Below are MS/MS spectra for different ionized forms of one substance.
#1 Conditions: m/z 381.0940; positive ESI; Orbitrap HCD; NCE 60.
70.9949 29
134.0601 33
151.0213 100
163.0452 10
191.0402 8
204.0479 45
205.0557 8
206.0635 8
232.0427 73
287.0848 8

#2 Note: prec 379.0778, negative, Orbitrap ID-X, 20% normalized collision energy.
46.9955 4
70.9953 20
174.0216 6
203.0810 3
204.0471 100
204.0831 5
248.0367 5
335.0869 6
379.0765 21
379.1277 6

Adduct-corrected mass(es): 380.0867 from 381.0940 as [M+H]+, 380.0851 from 379.0778 as [M-H]-.
MolecularFormula:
C17H20N2O4S2
MS2 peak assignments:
from the [M-H]- precursor, 335.0869 C16H19N2O2S2-, 174.0216 C6H8NO3S-, 70.9953 C3H3S-, 46.9955 CH3S-
SMILES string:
c1(OC)cccc(-c2nc(C)c(C(=O)NC(CCSC)C(=O)O)s2)c1
